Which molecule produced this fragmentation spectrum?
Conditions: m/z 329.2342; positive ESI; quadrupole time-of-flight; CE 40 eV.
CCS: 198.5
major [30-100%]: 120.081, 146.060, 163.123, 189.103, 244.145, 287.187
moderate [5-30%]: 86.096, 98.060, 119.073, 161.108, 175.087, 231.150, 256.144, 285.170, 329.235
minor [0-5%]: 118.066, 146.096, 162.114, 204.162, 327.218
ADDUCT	[M+H]+
NEUTRAL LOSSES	C3H6 (propene) to 287.187
FORMULA	C19H28N4O
RDBE	8
GROUPS	amide; tertiary amine; aniline nitrogen; nitrile; benzene ring; piperazine
SMILES	CC(C)N1CCN(c2ccc(C(=O)NCC(C)(C)C#N)cc2)CC1
NAME	N-(2-cyano-2,2-dimethylethyl)-4-[4-(propan-2-yl)piperazin-1-yl]benzamide
